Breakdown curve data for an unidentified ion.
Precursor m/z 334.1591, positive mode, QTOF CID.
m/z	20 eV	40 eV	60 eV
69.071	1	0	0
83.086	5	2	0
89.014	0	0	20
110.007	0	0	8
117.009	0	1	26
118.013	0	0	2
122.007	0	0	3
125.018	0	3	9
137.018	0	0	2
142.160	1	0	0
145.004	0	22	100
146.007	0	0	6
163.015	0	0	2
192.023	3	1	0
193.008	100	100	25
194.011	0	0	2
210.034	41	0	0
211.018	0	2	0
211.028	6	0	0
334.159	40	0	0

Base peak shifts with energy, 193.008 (C8H5N2O2S+) first, then 145.004 (C7HN2O2+) at the top of the ramp.
1. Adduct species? [M+H]+
2. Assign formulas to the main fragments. 193.008 C8H5N2O2S+; 145.004 C7HN2O2+; 117.009 C6HN2O+; 89.014 C5HN2+
3. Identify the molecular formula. C17H23N3O2S
4. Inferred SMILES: CSc1[nH]c(=O)c(C(=O)NCC2(CC(C)C)CCC2)cc1C#N
